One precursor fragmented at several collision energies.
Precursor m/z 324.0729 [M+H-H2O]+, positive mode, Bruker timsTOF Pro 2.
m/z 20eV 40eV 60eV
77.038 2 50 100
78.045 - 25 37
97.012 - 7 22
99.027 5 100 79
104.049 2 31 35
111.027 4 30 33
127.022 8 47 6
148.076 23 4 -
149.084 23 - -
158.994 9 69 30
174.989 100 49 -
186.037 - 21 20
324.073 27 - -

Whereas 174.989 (C6H7O2S2+) is the most intense fragment under gentle conditions, 77.038 (C6H5+) prevails under harsh ones.
- For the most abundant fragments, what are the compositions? 174.989 C6H7O2S2+; 158.994 C6H7OS2+; 149.084 C9H11NO+; 148.076 C9H10NO+; 111.027 C6H7S+; 104.049 C7H6N+; 99.027 C5H7S+; 97.012 C5H5S+
- Which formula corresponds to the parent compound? C15H19NO4S2
- Canonical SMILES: N(c1ccc(OCC)c(CO)c1)S(=O)(=O)c1ccc(CC)s1
